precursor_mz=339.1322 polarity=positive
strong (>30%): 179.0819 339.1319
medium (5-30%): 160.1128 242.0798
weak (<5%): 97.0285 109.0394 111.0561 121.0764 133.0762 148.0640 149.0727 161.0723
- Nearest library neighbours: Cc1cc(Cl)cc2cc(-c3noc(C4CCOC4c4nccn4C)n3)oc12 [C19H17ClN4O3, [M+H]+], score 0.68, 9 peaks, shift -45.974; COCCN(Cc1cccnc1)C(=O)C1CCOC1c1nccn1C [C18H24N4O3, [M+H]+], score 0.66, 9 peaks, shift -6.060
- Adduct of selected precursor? [M+Na]+
- Formulas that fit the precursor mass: C17H20N2O4 (+2.1 ppm), C12H21ClN6O2 (+4.8 ppm), C8H25N6O3PS (-5.3 ppm), C17H20F4O (-6.5 ppm); 46 CHNOPSFCl formulas within 10 ppm
- Top-ranked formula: C17H20N2O4
- Top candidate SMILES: O=C(O)C1CCCN1C(=O)Cc1ccc(N2CCCC2=O)cc1
- Which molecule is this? (2R)-1-{2-[4-(2-oxopyrrolidin-1-yl)phenyl]acetyl}pyrrolidine-2-carboxylic acid
- Instrument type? Bruker timsTOF Pro 2
- Which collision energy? 20/40/60 eV combined
- CCS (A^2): 174.1
